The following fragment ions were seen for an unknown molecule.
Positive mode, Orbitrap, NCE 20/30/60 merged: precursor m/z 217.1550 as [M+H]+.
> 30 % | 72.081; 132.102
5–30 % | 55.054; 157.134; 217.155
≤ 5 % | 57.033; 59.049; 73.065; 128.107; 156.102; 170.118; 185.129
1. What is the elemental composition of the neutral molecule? C10H20N2O3
2. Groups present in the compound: ester, amide, methoxy, primary amine
3. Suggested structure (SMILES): COC(=O)C(NC(=O)C(C)CN)C(C)C
